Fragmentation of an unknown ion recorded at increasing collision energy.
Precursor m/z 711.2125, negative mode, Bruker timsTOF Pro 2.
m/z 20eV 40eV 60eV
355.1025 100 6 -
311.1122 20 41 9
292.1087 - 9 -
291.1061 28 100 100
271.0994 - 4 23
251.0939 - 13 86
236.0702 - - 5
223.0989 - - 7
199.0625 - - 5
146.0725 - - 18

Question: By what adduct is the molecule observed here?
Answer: [2M-H]-
Question: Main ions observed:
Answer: 355.1025 C15H14F3N4O3-, 251.0939 C14H11N4O-, 146.0725 C8H8N3-
Question: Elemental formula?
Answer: C15H15F3N4O3
Question: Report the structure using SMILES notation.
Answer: Cc1cc2ncc(C(=O)N3CCC(C(=O)O)(C(F)(F)F)C3)c(C)n2n1
